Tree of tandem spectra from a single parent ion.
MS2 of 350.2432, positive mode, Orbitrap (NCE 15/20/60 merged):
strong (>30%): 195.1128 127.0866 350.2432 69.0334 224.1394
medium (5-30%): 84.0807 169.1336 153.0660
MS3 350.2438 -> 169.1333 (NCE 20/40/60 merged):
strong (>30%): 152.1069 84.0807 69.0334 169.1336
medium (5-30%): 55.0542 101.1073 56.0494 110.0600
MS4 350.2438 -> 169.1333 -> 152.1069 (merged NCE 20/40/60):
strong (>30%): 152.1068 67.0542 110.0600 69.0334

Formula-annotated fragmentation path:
C19H32N3O3+ -(C10H15NO2)-> C9H17N2O+ -(H3N)-> C9H14NO+
{"adduct": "[M+H]+", "formula": "C19H31N3O3", "smiles": "O1CC=C(C(C)(C)CNC(=O)NC2CCN(C(=O)C3CC3)CC2)CC1"}
